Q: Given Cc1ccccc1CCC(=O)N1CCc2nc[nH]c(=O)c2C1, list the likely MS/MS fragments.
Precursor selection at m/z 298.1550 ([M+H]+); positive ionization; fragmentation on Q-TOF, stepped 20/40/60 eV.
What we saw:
80.0509:20[C5H6N+] 96.0454:4[C5H6NO+] 105.0708:12[C8H9+] 107.0613:6[C6H7N2+] 108.0453:81[C6H6NO+] 119.0862:7[C9H11+] 123.0560:28[C6H7N2O+] 125.0716:5[C6H9N2O+] 135.0563:26[C7H7N2O+] 152.0825:100[C7H10N3O+] 298.1555:80[C17H20N3O2+]
